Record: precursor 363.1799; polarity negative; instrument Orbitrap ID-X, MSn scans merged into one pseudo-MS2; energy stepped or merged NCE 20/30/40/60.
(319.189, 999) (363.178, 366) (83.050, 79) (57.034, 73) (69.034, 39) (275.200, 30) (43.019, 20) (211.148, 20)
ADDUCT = [M-H]-
FORMULA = C20H28O6
FRAGMENTS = 319.189 C19H27O4-, 83.050 C5H7O-, 57.034 C3H5O-
CLASS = Lipids and lipid-like molecules / Prenol lipids
GROUPS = carboxylic acid; alcohol
NAME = Andrographic acid
SMILES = C=C1CCC2C(C)(CO)C(O)CCC2(C)C1C=CC(=CC(=O)O)C(=O)O
REPORTED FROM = Andrographis paniculata
